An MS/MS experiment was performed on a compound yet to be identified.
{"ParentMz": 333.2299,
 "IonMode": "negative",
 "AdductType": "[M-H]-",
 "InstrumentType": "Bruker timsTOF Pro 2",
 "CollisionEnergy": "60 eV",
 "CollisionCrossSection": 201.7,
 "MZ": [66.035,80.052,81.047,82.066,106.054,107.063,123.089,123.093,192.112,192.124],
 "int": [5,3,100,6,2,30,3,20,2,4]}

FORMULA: C18H30N4O2
SMILES: CC(C)Cc1cc(C(=O)NC2CCN(CC3CCOC3)CC2)[nH]n1
